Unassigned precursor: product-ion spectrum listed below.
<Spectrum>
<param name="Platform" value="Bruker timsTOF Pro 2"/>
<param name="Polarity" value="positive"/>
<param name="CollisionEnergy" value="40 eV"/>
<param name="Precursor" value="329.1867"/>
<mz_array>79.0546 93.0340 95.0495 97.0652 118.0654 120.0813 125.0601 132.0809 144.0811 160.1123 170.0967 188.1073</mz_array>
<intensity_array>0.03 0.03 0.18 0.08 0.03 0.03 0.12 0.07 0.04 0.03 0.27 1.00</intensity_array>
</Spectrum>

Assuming [M+H]+, what neutral mass results? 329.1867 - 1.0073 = 328.1794 Da.
At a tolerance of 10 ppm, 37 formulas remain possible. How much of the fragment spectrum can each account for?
C12H24N8OS +0.1 ppm, 86%
C19H24N2O3 +2.2 ppm, 100%
C13H25N6O2P +5.4 ppm, 86%
Assigned: C19H24N2O3; ppm error +2.2; rings + double bonds 9.
Peak-by-peak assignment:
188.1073 C12H14NO+, loss of C7H11NO2
170.0967 C12H12N+, loss of C7H13NO3
125.0601 C7H9O2+, loss of C12H16N2O
97.0652 C6H9O+, loss of C13H16N2O2
95.0495 C6H7O+, loss of C13H18N2O2
Output: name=1-[3-(1-{[1-(furan-2-yl)-2-methoxyethyl]amino}ethyl)phenyl]pyrrolidin-2-one; formula=C19H24N2O3; smiles=COCC(NC(C)c1cccc(N2CCCC2=O)c1)c1ccco1
